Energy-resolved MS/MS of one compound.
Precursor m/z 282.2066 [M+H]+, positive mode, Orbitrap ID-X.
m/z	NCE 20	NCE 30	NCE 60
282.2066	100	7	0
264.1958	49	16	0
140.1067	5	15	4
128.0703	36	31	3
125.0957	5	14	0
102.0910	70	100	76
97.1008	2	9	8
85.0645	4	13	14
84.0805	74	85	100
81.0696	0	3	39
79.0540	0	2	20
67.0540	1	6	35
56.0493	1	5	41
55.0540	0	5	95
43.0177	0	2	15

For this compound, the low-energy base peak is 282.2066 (C16H28NO3+) and the high-energy base peak is 84.0805 (C5H10N+).
- Peak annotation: 264.1958 C16H26NO2+, 140.1067 C8H14NO+, 128.0703 C6H10NO2+, 125.0957 C8H13O+, 102.0910 C5H12NO+, 85.0645 C5H9O+, 84.0805 C5H10N+, 81.0696 C6H9+
- Formula: C16H27NO3
- Based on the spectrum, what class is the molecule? Pyrrolidines / N-acylpyrrolidines
- Structure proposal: C(C=CC)CCCC(=O)C(C)C(=O)N1CCCC1CO
